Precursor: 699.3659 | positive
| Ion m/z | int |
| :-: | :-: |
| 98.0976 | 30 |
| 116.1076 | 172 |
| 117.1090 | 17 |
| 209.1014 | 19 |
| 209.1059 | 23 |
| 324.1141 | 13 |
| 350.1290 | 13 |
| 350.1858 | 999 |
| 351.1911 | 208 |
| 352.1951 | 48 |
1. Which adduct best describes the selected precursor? [2M+H]+
2. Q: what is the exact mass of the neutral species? 349.1790
3. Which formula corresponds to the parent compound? C21H23N3O2
4. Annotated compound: rac-(2R,5S)-5-hydroxy-2-methyl-N-(2-phenyl-1H-indol-3-yl)piperidine-1-carboxamide
5. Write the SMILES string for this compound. CC1CCC(O)CN1C(=O)Nc1c(-c2ccccc2)[nH]c2ccccc12
6. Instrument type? Bruker timsTOF Pro 2
7. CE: 20/40/60 eV combined
8. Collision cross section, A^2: 246.6
